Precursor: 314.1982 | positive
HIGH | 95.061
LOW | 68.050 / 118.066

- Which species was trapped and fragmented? [M+H]+
- Give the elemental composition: C17H23N5O
- Connectivity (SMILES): CCN1C(=O)CC(CNCc2ccnn2C)C1c1cccnc1
- MS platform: Bruker timsTOF Pro 2
- Collision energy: 60 eV
- CCS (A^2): 173.1
